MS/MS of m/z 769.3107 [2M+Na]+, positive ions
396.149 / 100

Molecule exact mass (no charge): 373.1602. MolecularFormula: C20H21F2N3O2. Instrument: Bruker timsTOF Pro 2. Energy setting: 20/40/60 eV combined. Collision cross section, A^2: 260.5.
